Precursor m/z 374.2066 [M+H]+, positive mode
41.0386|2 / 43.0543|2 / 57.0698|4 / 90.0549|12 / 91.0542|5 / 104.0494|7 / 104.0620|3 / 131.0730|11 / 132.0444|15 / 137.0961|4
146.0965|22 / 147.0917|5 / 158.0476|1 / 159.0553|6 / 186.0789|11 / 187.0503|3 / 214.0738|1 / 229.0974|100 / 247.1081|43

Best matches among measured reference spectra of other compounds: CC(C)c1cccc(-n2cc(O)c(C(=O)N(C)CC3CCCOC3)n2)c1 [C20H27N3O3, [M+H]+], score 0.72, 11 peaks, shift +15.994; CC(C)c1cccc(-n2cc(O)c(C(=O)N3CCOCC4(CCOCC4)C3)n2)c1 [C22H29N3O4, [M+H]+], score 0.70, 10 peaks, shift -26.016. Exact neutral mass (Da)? 373.2002. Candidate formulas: C15H28ClN7O2 (+0.1 ppm), C14H28N7O3P (+0.5 ppm), C10H25F2N9O4 (-1.2 ppm), C20H27N3O4 (-2.2 ppm), C12H29ClFN7O3 (-3.0 ppm); 26 CHNOPSFCl formulas within 5 ppm. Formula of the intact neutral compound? C20H27N3O4. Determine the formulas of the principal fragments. 229.0974 C13H13N2O2+, 186.0789 C11H10N2O+, 90.0549 C3H8NO2+. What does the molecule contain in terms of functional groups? ester; amide; methoxy; benzene ring; pyrazole. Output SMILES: CCC(C)N(CC(=O)OC)C(=O)c1nn(-c2ccc(C(C)C)cc2)cc1O. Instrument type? Orbitrap ID-X. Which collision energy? 60% (normalized).
